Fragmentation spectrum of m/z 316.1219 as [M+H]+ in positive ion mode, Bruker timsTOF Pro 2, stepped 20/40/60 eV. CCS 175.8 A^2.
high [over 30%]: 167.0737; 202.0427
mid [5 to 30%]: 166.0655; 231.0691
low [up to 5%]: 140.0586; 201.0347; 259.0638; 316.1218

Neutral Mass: 315.1138
Fragments: 231.0691 C13H12ClN2+, 202.0427 C12H9ClN+, 167.0737 C12H9N+, 166.0655 C12H8N+
Formula: C17H18ClN3O
Groups: amide; secondary amine; benzene ring; pyridine; aryl chloride
Smiles: O=C(CNC(c1cccc(Cl)c1)c1ccccn1)NC1CC1
Name: 2-{[(3-chlorophenyl)(pyridin-2-yl)methyl]amino}-N-cyclopropylacetamide
